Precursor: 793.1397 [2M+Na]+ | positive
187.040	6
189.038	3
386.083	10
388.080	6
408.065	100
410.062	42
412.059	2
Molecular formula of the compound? C17H20ClNO5S
MS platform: Bruker timsTOF Pro 2
Energy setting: 20 eV
Collision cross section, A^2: 276.3
